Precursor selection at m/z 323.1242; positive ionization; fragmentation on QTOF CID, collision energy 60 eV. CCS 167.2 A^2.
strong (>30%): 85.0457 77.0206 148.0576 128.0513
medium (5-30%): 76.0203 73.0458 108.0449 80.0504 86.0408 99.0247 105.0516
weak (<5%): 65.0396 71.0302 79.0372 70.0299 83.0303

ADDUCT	[M+H]+
CANDIDATE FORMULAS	C13H20F2N2O3S (+2.0 ppm), C9H19N6O5P (+4.6 ppm), C11H20ClFN6S (+8.2 ppm); 60 CHNOPSFCl formulas within 10 ppm
FORMULA	C13H20F2N2O3S
FRAGMENTS	148.0576 C6H8F2NO+; 85.0457 C5H6F+; 77.0206 C3H3F2+
GROUPS	sulfone, urea, piperidine
SMILES	O=C(N1CCC(F)(F)CC1)N(C1CC1)C1CCS(=O)(=O)C1
